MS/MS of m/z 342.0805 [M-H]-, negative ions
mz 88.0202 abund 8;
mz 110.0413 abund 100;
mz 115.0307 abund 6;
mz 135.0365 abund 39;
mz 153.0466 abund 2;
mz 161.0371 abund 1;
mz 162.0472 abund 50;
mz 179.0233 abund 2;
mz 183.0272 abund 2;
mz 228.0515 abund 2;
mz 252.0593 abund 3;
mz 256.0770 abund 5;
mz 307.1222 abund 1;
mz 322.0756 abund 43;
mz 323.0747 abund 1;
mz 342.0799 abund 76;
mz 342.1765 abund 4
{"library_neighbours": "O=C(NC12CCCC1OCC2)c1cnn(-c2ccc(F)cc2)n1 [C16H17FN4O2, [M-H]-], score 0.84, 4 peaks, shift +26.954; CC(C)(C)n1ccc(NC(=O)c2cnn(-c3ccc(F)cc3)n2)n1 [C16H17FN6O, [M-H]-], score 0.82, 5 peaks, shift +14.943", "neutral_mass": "343.0881", "candidate_formulas": "C16H11F2N5O2 (-0.9 ppm), C11H17N7O2S2 (-2.2 ppm), C15H19Cl2N3O2 (+6.8 ppm), C7H18Cl2F3N7O (-7.1 ppm), C10H22ClN5O2S2 (-7.5 ppm); 82 CHNOPSFCl formulas within 10 ppm", "formula": "C16H11F2N5O2", "precursor_ion": "C16H10F2N5O2-", "smiles": "n1c(C(=O)Nc2ccc(C(N)=O)cc2F)cnn1-c1ccc(F)cc1", "name": "N-(4-carbamoyl-2-fluorophenyl)-2-(4-fluorophenyl)-2H-1,2,3-triazole-4-carboxamide", "instrument": "Bruker timsTOF Pro 2", "collision_energy": "20/40/60 eV combined", "ccs": "181.7"}
